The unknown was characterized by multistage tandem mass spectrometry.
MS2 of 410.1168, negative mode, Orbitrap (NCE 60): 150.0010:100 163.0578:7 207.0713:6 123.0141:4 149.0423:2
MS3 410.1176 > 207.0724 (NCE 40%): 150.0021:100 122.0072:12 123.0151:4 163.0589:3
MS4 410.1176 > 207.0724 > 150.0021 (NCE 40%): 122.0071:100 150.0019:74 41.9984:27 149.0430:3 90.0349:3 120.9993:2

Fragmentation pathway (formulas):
C21H20N3O4S- -(C10H7N2O3)-> C11H13NOS- -(C4H9)-> C7H4NOS-
What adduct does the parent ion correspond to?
[M-H]-
Assigned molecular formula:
C21H21N3O4S
State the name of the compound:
N-[4-({[5-(2H-1,3-BENZODIOXOL-5-YL)-1,3,4-OXADIAZOL-2-YL]METHYL}SULFANYL)PHENYL]PENTANAMIDE
Structure, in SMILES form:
CCCCC(=O)Nc1ccc(SCc2nnc(-c3ccc4c(c3)OCO4)o2)cc1
